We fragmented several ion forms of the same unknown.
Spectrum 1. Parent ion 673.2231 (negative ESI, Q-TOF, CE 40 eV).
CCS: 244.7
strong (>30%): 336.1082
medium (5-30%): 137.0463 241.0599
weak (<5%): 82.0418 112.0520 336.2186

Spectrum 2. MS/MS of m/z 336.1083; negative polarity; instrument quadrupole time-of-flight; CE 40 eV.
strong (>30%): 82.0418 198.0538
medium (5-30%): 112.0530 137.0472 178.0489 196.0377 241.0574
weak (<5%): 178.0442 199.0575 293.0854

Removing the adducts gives 337.1152 from 673.2231 as [2M-H]-, 337.1156 from 336.1083 as [M-H]-.
Formula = C15H14F3N5O
Fragments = from the [M-H]- precursor, 198.0538 C10H7F3N-; 196.0377 C10H5F3N-; 137.0472 C5H5N4O-
Smiles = FC(F)(F)c1ccc2c(c1)cc(C(=O)NCc1n[nH]c(C)n1)n2C
